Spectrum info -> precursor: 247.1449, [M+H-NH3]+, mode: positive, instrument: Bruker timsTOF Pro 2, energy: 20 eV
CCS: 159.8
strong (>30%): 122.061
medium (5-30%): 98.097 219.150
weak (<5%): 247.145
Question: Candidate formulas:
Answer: C7H21N9S (+0.4 ppm), C14H21N3O2 (+3.0 ppm), C11H25N3O2S (-9.8 ppm); 8 CHNOPSFCl formulas within 10 ppm
Question: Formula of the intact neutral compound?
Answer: C14H21N3O2
Question: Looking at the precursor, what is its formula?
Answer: C14H19N2O2+
Question: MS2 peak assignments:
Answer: 219.150 C13H19N2O+; 122.061 C7H8NO+; 98.097 C6H12N+
Question: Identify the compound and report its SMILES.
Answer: CCc1[nH]ccc1C(=O)NC1(C(N)=O)CCCCC1
